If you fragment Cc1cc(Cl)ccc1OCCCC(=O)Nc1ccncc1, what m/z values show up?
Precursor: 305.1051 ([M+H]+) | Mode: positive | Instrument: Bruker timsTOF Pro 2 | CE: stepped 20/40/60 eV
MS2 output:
BIG PEAKS (>30%) | 95.0607 [C5H7N2+]
MID-SIZE PEAKS (5-30%) | 305.1056 [C16H18ClN2O2+],78.0337 [C5H4N+],96.0446
SMALL PEAKS (<5%) | 135.0557 [C7H7N2O+]
